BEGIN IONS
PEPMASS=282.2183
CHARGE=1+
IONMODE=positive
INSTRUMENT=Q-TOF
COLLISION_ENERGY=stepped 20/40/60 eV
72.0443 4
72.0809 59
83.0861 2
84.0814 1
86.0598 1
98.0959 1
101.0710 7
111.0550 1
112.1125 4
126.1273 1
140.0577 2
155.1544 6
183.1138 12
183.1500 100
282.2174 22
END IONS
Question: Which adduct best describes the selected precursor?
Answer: [M+H]+
Question: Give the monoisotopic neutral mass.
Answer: 281.2103
Question: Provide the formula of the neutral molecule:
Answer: C15H27N3O2
Question: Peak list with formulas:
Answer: 183.1500 C10H19N2O+, 183.1138 C9H15N2O2+, 155.1544 C9H19N2+, 112.1125 C7H14N+, 101.0710 C4H9N2O+, 72.0809 C4H10N+, 72.0443 C3H6NO+
Question: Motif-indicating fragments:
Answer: 72.0809 = valine immonium
Question: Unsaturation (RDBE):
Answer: 4
Question: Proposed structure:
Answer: CC(C)C(N)C(=O)N1CCN(CC2CCCC2)C(=O)C1
